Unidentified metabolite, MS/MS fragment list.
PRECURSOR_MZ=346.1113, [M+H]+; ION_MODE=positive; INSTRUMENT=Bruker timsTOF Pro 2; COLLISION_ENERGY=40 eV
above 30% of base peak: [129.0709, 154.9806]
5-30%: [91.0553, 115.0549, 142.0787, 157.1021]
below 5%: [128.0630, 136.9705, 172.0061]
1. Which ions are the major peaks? 157.1021 C12H13+, 154.9806 C6H3O3S+, 129.0709 C10H9+, 115.0549 C9H7+, 91.0553 C7H7+
2. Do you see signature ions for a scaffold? 91.0553 = benzyl/tropylium
3. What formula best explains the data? C18H19NO4S
4. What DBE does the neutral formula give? 10
5. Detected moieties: carboxylic acid, amide, alcohol, benzene ring, thiophene
6. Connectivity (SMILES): O=C(O)c1csc(C(=O)NCC2(CO)CCC2c2ccccc2)c1
